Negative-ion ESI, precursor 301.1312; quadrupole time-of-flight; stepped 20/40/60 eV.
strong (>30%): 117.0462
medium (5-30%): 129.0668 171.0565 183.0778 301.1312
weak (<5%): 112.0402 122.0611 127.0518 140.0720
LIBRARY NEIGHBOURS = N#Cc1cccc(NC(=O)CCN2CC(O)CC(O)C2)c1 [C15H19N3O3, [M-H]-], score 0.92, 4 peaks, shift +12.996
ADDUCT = [M-H]-
FORMULA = C15H18N4O3
NAME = (2S,4R)-1-{2-[(2-cyanophenyl)carbamoyl]ethyl}-4-hydroxypyrrolidine-2-carboxamide
SMILES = N#Cc1ccccc1NC(=O)CCN1CC(O)CC1C(N)=O
